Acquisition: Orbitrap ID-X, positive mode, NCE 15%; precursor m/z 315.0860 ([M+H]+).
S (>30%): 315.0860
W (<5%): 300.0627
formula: C17H14O6
class: Phenylpropanoids and polyketides > Flavonoids
np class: Shikimates and Phenylpropanoids / Flavonoids
smiles: COc1ccc(-c2oc3cc(O)cc(O)c3c(=O)c2OC)cc1
name: Ermanin
reported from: Tanacetum microphyllum, Agnorhiza bolanderi, Zingiber zerumbet and others
